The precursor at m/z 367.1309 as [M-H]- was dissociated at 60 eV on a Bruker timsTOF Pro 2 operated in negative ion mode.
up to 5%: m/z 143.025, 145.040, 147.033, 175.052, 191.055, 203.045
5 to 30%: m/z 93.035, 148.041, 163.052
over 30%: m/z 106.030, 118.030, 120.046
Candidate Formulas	C21H16N6O (-1.0 ppm), C20H20N2O5 (+2.6 ppm), C11H25ClF3N4O2P (+7.1 ppm), C15H18F2N6O3 (-7.2 ppm), C9H24Cl2F2N8O (-9.9 ppm); 100 CHNOPSFCl formulas within 10 ppm
Formula	C20H20N2O5
Smiles	Cc1cccc(CC(CNC(=O)c2ccc3c(c2)OCC(=O)N3)C(=O)O)c1
Name	2-[(3-methylphenyl)methyl]-3-[(3-oxo-3,4-dihydro-2H-1,4-benzoxazin-7-yl)formamido]propanoic acid
